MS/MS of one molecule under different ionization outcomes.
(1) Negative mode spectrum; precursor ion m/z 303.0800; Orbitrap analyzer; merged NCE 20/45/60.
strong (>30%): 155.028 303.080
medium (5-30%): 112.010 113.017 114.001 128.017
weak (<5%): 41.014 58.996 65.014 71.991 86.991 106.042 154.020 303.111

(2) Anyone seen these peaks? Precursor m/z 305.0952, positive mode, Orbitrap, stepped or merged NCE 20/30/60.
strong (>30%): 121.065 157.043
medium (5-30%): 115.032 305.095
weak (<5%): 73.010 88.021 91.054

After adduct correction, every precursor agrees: 304.0873 from 303.0800 as [M-H]-; 304.0879 from 305.0952 as [M+H]+.
Formula	C15H16N2O3S
Fragments	from the [M-H]- precursor, 155.028 C6H7N2OS-, 128.017 C5H6NOS-, 113.017 C4H5N2S-, 112.010 C4H4N2S-, 106.042 C7H6O-
Smiles	COc1ccc(CC(=O)Nc2nc(C)c(C(C)=O)s2)cc1
